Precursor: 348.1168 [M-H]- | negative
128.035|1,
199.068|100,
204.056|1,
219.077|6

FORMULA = C17H17F2N3O3
FRAGMENTS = 219.077 C11H11N2O3-; 199.068 C9H9F2N2O-
SMILES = N(C)(CC(=O)Nc1cc(F)cc(F)c1)C(=O)Cc1cccc(OC)n1
INSTRUMENT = Bruker timsTOF Pro 2
COLLISION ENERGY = 20 eV
CCS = 186.1
